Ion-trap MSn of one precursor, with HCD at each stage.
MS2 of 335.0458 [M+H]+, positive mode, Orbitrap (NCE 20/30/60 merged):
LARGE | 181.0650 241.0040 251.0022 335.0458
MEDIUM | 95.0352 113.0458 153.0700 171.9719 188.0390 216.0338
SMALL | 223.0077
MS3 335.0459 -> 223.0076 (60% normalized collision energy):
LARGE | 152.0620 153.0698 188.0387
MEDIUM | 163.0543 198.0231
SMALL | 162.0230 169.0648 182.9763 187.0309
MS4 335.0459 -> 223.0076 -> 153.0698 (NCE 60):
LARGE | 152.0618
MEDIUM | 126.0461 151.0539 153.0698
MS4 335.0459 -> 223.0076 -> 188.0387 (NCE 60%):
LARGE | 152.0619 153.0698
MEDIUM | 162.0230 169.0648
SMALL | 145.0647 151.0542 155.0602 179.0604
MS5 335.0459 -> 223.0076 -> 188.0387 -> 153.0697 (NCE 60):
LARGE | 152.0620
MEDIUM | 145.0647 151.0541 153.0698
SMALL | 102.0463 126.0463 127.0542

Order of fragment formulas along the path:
C15H13Cl2N4O+ -(C3H4N4O)-> C12H9Cl2+ -(Cl)-> C12H9Cl+ -(Cl)-> C12H9+
FORMULA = C15H12Cl2N4O
SMILES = Clc1ccc(C2CC(c3ccco3)n3ncnc3N2)cc1Cl
NAME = 5-(3,4-dichlorophenyl)-7-(2-furyl)-4,5,6,7-tetrahydro[1,2,4]triazolo[1,5-a]pyrimidine
